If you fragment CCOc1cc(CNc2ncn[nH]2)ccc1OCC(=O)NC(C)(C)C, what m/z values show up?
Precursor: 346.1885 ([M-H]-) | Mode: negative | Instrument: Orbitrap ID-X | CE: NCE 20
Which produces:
(82.0280, 4) "C2H2N4-"
(83.0357, 12) "C2H3N4-"
(233.1037, 8) "C11H13N4O2-"
(295.0961, 3)
(300.1466, 3) "C15H18N5O2-"
(310.1195, 26)
(346.1885, 100) "C17H24N5O3-"
